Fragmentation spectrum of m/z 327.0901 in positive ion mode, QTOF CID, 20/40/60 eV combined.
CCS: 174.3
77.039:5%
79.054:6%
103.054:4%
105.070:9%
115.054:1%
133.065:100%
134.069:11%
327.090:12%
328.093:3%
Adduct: [M+H]+
Formula: C18H15ClN2O2
Fragments: 133.065 C9H9O+, 105.070 C8H9+, 79.054 C6H7+
Smiles: O=c1[nH]c(CCc2ccc3c(c2)CCO3)nc2ccc(Cl)cc12
Name: 6-chloro-2-[2-(2,3-dihydro-1-benzofuran-5-yl)ethyl]-3,4-dihydroquinazolin-4-one
